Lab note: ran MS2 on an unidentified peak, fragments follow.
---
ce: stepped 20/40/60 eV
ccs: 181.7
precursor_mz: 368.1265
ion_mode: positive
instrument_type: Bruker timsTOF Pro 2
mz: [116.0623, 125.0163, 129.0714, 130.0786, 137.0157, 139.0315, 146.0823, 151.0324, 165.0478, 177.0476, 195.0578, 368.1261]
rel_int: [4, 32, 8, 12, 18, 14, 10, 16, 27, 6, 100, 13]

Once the [M+H]+ adduct is accounted for, M = 368.1265 - 1.0073 = 367.1192 Da.
Elemental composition C18H22ClNO5 (+1.6 ppm, RDBE 8), picked from 96 formulas within 10 ppm.
Sub-formulas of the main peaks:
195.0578 C11H12ClO+, loss of C7H11NO4
165.0478 C10H10Cl+, loss of C8H13NO5
151.0324 C9H8Cl+, loss of C9H15NO5
146.0823 C6H12NO3+, loss of C12H11ClO2
139.0315 C8H8Cl+, loss of C10H15NO5
137.0157 C8H6Cl+, loss of C10H17NO5
130.0786 C10H10+, loss of C8H13ClNO5
129.0714 C10H9+, loss of C8H14ClNO5
125.0163 C7H6Cl+, loss of C11H17NO5; chlorobenzyl
Annotation: C1(CC(=O)O)CN(C(=O)C2(c3ccc(Cl)cc3)CCOCC2)CCO1, C18H22ClNO5
